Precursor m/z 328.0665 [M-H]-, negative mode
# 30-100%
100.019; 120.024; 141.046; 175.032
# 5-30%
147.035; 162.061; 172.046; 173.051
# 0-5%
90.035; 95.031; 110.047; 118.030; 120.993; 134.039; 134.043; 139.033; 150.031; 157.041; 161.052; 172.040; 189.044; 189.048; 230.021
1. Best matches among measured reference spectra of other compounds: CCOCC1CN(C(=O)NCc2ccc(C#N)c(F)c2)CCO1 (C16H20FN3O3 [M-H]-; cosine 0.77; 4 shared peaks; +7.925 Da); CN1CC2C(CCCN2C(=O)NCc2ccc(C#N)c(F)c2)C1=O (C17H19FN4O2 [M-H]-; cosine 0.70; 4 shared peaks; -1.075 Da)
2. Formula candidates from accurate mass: C19H17Cl2N (-0.1 ppm), C13H14F2N3O3P (-0.9 ppm), C17H13ClFN3O (+2.0 ppm), C9H20ClN5O2S2 (-2.8 ppm), C15H9F2N5O2 (+4.1 ppm); 71 CHNOPSFCl formulas within 10 ppm
3. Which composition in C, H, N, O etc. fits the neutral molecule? C17H13ClFN3O
4. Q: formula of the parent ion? C17H12ClFN3O-
5. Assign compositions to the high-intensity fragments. 173.051 C10H6FN2-; 141.046 C9H5N2-; 100.019 C7H2N-
6. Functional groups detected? amide, benzene ring, pyrazole, aryl fluoride, aryl chloride
7. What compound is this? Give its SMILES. Cc1c(NC(=O)c2cccc(Cl)c2)cnn1-c1ccccc1F
8. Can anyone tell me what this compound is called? 3-chloro-N-[1-(2-fluorophenyl)-5-methyl-1H-pyrazol-4-yl]benzamide
9. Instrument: Bruker timsTOF Pro 2
10. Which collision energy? 60 eV
11. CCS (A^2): 179.9
